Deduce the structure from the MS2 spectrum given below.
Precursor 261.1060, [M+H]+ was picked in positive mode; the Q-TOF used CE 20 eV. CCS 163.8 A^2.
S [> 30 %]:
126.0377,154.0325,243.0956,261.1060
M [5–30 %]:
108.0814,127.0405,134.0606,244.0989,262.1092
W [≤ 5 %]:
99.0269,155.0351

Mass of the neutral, [M+H]+ basis: 261.1060 - 1.0073 = 260.0987 Da
Even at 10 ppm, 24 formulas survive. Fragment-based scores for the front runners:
C6H18ClFN6S +0.4 ppm, 27%
C14H16N2OS +1.5 ppm, 90%
C11H17FN2O2S -2.9 ppm, 90%
C11H14F2N2O3 +5.7 ppm, 28%
C7H13FN8S +7.4 ppm, 48%
Fragment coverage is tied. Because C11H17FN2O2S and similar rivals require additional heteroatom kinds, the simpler C14H16N2OS is chosen (+1.5 ppm; RDBE 8).
My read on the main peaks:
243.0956 C14H15N2S+, loss of water (H2O)
154.0325 C7H8NOS+, loss of C7H9N
134.0606 C8H8NO+, loss of C6H9NS
126.0377 C6H8NS+, loss of C8H9NO
108.0814 C7H10N+, loss of C7H7NOS
Assign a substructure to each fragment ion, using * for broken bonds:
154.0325 *C(=O)Cc1nc(CC)cs1
134.0606 *C(=O)Nc1ccc(C)cc1
126.0377 *Cc1nc(CC)cs1
108.0814 *Nc1ccc(C)cc1
Structure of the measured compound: 2-(4-ethyl-1,3-thiazol-2-yl)-N-(4-methylphenyl)acetamide, C14H16N2OS, CCc1csc(CC(=O)Nc2ccc(C)cc2)n1.
